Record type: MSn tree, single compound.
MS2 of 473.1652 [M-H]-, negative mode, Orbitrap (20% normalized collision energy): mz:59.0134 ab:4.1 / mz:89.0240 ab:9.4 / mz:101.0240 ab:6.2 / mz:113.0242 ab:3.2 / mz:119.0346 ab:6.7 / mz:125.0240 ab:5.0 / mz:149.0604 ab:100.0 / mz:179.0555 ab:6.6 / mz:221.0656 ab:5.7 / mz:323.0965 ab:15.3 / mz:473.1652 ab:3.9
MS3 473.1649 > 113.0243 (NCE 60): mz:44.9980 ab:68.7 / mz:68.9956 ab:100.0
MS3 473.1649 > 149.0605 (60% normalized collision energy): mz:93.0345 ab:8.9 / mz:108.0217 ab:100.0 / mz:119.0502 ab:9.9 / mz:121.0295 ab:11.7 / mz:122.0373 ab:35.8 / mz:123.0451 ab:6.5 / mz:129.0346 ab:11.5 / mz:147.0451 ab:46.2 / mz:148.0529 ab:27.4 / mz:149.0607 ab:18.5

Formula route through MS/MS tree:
C21H29O12- -(C16H24O9)-> C5H5O3-
C21H29O12- -(C12H20O10)-> C9H9O2-
Formula: C21H30O12
Name: beta-D-Glucopyranoside, 2-hydroxy-4-(2-propen-1-yl)phenyl 6-O-beta-D-glucopyranosyl-
Smiles: C=CCc1ccc(OC2OC(COC3OC(CO)C(O)C(O)C3O)C(O)C(O)C2O)c(O)c1
